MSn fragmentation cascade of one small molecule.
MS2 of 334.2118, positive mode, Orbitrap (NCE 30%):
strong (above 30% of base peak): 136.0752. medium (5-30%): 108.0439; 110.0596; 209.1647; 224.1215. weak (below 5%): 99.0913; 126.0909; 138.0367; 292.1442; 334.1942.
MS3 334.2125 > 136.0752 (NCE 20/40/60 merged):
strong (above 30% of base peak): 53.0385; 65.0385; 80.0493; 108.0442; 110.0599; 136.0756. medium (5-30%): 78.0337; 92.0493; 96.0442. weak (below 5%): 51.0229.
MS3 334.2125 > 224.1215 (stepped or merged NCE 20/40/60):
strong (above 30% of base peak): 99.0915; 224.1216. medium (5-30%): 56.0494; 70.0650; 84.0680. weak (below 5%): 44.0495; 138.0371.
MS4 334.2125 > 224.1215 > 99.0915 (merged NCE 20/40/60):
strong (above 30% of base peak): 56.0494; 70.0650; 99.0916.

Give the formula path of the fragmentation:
C18H28N3O3+ -(C10H18N2O2)-> C8H10NO+
adduct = [M+H]+
formula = C18H27N3O3
smiles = CCOc1ncccc1CN(C)C(=O)CC1CCN(C(C)=O)CC1
name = 2-(1-ACETYLPIPERIDIN-4-YL)-N-[(2-ETHOXYPYRIDIN-3-YL)METHYL]-N-METHYLACETAMIDE
